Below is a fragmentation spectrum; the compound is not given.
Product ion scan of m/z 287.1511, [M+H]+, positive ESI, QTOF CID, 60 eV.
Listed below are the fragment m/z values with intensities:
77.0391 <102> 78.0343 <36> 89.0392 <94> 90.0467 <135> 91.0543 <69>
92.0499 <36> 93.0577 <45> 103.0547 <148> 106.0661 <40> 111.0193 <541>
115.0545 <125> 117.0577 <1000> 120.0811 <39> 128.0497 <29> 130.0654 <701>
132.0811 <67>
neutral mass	286.1430
formula	C15H18N4O2
rdbe	9
smiles	CCOc1cc(C(=O)NCC2CC2c2cccnc2)n[nH]1
name	5-ethoxy-N-{[(1R,2R)-2-(pyridin-3-yl)cyclopropyl]methyl}-1H-pyrazole-3-carboxamide
